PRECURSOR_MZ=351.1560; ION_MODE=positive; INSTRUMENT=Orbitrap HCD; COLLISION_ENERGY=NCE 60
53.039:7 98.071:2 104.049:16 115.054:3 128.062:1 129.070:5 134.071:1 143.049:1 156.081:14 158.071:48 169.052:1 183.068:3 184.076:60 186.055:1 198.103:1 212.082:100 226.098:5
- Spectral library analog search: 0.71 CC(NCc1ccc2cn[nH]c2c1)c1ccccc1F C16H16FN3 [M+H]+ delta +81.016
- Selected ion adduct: [M+H]+
- Suggest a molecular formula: C18H18N6O2
- Fragment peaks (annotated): 226.098 C13H12N3O+; 212.082 C12H10N3O+; 158.071 C9H8N3+
- Give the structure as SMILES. Cc1nc2c3ccccc3[nH]n2c(=O)c1CCC(=O)Nc1cnn(C)c1
- Name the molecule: EiM08-38283
